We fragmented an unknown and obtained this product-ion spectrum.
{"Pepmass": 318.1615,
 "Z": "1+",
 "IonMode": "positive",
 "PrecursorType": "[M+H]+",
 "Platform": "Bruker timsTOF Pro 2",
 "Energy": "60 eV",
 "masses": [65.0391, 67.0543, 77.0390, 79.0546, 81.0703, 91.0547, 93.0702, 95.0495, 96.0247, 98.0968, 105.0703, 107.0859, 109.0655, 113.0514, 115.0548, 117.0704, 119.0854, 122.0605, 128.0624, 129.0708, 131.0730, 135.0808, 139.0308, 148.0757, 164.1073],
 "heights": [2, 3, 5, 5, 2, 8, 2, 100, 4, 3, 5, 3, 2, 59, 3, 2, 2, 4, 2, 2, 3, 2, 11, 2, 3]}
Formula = C17H20FN3O2
Smiles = Cc1ccc(C2CC(C)CCN2C(=O)Nc2ccncc2F)o1
